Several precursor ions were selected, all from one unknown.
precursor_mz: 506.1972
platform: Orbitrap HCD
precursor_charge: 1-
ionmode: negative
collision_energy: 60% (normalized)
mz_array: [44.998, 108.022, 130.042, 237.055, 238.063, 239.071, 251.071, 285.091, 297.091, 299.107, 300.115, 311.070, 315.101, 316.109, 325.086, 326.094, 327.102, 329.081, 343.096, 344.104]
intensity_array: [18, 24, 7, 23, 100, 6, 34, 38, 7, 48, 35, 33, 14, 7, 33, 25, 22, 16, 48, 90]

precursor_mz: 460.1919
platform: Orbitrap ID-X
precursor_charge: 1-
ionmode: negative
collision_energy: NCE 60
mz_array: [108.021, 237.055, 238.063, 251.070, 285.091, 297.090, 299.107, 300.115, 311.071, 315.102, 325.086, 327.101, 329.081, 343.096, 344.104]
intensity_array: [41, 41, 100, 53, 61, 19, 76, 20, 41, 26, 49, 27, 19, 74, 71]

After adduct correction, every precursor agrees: 461.1990 from 506.1972 as [M+HCOO]-; 461.1992 from 460.1919 as [M-H]-.
Formula	C28H28FNO4
Fragments	from the [M-H]- precursor, 344.104 C22H16O4-; 343.096 C22H15O4-; 299.107 C21H15O2-; 285.091 C20H13O2-; 238.063 C15H10O3-
Class	Phenylpropanoids and polyketides > Flavonoids > Hydroxyflavonoids
Smiles	CC1=C(c2cccc(O)c2)C(c2ccc(OCCN3CC(CF)C3)cc2)Oc2ccc(O)cc21
